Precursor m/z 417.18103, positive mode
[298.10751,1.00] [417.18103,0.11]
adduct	[M+H]+
candidate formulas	C25H24N2O4 (+0.4 ppm), C14H26F6N2O5 (-2.0 ppm), C19H35Cl2FO2S (+4.5 ppm); 74 CHNOPSFCl formulas within 5 ppm
formula	C25H24N2O4
fragments	298.10751 C17H16NO4+
rdbe	15
smiles	c1(=O)cc(CN2CCc3ccccc3C2)occ1OCC(=O)N1CCc2ccccc21
instrument	Orbitrap ID-X
collision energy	NCE 15
